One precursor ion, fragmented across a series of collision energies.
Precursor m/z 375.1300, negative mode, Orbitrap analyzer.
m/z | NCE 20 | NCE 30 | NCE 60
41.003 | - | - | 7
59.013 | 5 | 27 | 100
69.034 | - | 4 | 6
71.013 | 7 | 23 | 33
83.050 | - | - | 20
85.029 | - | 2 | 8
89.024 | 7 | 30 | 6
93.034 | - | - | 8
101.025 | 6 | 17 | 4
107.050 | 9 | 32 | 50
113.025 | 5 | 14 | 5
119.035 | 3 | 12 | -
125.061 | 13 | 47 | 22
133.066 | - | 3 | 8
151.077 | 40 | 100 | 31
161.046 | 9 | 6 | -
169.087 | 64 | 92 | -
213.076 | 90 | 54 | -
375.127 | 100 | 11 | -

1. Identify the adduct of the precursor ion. [M-H]-
2. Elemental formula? C16H24O10
3. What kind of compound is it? Terpene glycosides
4. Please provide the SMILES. CC1(O)CCC2C(C(=O)O)=COC(OC3OC(CO)C(O)C(O)C3O)C21
5. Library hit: Mussaenosidic acid
